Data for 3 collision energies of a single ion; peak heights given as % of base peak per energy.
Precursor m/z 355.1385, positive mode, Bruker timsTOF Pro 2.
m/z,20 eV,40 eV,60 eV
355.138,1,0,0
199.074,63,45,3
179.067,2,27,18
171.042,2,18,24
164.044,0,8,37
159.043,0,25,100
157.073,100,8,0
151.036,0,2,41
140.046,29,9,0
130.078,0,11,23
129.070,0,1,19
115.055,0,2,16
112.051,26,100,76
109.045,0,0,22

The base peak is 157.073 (C5H9N4O2+) when the collision energy is low and 159.043 (C8H6F3+) when it is high.
1. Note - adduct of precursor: [M+H]+
2. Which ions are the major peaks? 199.074 C11H10F3+, 171.042 C9H6F3+, 159.043 C8H6F3+, 157.073 C5H9N4O2+, 140.046 C5H6N3O2+, 129.070 C10H9+, 112.051 C4H6N3O+
3. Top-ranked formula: C16H17F3N4O2
4. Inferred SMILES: Cn1cnn(CC(=O)NC2(c3cccc(C(F)(F)F)c3)CCC2)c1=O
5. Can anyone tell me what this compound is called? 2-(4-methyl-5-oxo-4,5-dihydro-1H-1,2,4-triazol-1-yl)-N-{1-[3-(trifluoromethyl)phenyl]cyclobutyl}acetamide
